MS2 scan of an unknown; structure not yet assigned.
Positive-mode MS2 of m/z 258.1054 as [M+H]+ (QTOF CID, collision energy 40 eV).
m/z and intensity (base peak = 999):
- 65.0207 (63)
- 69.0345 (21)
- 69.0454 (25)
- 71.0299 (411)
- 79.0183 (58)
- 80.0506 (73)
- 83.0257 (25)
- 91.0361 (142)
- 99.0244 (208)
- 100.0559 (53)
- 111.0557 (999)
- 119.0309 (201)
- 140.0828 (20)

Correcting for [M+H]+, the parent compound comes out at 258.1054 - 1.0073 = 257.0981 Da.
Neutral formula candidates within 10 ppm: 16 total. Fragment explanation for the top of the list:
C11H13F2N3O2 +2.1 ppm, 100%
C14H12FN3O +6.5 ppm, 91%
C11H16FN3OS -6.6 ppm, 91%
C14H12FN3O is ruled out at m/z 91.0361, a fragment that C11H13F2N3O2 explains as C4H5F2+.
Consensus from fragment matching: C11H13F2N3O2 (+2.1 ppm error, RDBE 6).
Diagnostic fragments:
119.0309 C5H5F2O+, loss of C6H9N3O
111.0557 C5H7N2O+, loss of C6H7F2NO
99.0244 C5H4FO+, loss of C6H10FN3O
91.0361 C4H5F2+, loss of C7H9N3O2
79.0183 C5H3O+, loss of C6H11F2N3O
71.0299 C4H4F+, loss of C7H10FN3O2
65.0207 C2H3F2+, loss of C9H11N3O2
Fragment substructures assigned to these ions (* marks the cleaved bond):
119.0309 *C(=O)C1C(C)C1(F)F
91.0361 *C1C(C)C1(F)F
Confirmed: Cc1noc(C2CN(C(=O)C3C(C)C3(F)F)C2)n1 (C11H13F2N3O2).
